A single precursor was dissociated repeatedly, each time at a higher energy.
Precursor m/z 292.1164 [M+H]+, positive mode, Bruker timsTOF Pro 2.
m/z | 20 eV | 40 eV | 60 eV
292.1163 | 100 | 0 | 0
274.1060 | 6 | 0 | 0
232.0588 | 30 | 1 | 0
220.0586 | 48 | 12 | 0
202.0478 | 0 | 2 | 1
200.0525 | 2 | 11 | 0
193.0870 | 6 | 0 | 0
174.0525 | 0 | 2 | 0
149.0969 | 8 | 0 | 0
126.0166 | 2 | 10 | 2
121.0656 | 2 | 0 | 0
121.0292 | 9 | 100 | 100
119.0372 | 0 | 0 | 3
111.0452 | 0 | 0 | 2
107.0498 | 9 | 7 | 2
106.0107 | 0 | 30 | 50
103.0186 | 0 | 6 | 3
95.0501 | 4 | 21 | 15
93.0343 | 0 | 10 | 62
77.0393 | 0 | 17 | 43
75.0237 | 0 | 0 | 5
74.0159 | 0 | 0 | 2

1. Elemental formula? C13H16F3NO3
2. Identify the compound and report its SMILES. CCC(O)COc1ccc(C(=O)NCC(F)(F)F)cc1
